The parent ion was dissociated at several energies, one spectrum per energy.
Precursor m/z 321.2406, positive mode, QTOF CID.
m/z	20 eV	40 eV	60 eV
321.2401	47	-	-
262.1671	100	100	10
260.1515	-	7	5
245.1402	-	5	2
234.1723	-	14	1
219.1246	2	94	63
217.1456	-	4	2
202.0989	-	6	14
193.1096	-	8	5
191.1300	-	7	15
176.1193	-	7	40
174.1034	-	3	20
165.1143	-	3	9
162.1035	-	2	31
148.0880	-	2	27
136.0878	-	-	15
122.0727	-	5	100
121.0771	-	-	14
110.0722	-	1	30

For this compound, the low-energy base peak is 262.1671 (C13H20N5O+) and the high-energy base peak is 122.0727 (C6H8N3+).
ADDUCT: [M+H]+
FRAGMENTS: 262.1671 C13H20N5O+, 234.1723 C12H20N5+, 219.1246 C11H15N4O+, 202.0989 C11H12N3O+, 191.1300 C10H15N4+, 176.1193 C10H14N3+, 174.1034 C10H12N3+, 162.1035 C9H12N3+
FORMULA: C16H28N6O
SMILES: C1CN(c2cc(C3CCCN(C(=O)N(C)CC)C3)n[nH]2)CCN1
